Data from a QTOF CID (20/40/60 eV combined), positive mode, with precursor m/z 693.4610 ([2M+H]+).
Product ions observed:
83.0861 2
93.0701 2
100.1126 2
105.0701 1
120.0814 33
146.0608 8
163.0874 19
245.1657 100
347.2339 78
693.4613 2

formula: C20H30N2O3
smiles: C(=O)(NCc1ccc(COC2CCOCC2)cc1)NC(C)C1CCC1
